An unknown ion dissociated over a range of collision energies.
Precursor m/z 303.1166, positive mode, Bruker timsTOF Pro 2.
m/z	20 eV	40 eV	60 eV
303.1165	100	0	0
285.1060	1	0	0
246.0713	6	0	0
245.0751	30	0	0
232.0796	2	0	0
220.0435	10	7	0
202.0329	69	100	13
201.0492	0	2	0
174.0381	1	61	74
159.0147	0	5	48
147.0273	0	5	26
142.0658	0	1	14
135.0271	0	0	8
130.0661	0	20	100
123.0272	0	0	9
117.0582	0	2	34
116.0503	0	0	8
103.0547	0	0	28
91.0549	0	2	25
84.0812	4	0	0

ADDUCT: [M+H]+
FRAGMENTS: 245.0751 C13H13N2OS+; 202.0329 C11H8NOS+; 174.0381 C10H8NS+; 159.0147 C9H5NS+; 91.0549 C7H7+
FORMULA: C16H18N2O2S
SMILES: C1CN(C(=O)c2csc(-c3ccc(C)cc3)n2)CC(C)O1
